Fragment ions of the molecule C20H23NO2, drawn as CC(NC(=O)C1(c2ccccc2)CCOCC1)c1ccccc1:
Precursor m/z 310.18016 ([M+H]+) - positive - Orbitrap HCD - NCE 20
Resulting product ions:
105.06964; 100 | 143.08540; 2 | 161.09599; 93 | 206.11769; 32 | 310.17889; 11
